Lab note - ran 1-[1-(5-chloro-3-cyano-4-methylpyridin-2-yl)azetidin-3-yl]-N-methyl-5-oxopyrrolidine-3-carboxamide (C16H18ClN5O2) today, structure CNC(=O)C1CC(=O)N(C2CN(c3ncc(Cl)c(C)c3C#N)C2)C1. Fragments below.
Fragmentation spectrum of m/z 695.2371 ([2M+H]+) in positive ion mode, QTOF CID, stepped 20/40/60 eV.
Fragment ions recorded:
INTENSE, above 30% of base peak	348.1219 [C16H19ClN5O2+]
MODERATE, 5-30%	218.0474 [C11H9ClN3+] 181.0996
CCS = 239.9
